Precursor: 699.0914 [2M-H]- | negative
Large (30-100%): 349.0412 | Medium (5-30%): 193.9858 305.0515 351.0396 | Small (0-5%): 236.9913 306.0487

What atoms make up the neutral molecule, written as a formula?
C16H15ClN2O3S
Instrument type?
Bruker timsTOF Pro 2
Energy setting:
40 eV
Collision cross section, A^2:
233.0
